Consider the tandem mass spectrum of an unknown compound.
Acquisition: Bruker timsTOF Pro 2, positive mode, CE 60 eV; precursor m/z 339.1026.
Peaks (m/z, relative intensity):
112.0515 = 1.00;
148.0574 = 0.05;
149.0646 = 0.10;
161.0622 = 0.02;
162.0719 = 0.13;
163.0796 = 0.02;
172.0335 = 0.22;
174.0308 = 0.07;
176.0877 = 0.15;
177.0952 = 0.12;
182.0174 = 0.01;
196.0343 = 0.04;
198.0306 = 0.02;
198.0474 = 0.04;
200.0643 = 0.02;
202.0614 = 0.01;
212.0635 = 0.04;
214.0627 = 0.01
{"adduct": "[M+H]+", "fragments": "212.0635 C11H12ClFN+; 196.0343 C10H8ClFN+; 177.0952 C11H12FN+; 176.0877 C11H11FN+; 172.0335 C8H8ClFN+; 162.0719 C10H9FN+; 149.0646 C9H8FN+; 148.0574 C9H7FN+", "formula": "C15H16ClFN4O2", "groups": "amide; benzene ring; aryl fluoride; aryl chloride", "smiles": "c1nn(CC(=O)N2CCCc3c(C)c(F)cc(Cl)c32)c(=O)n1C"}
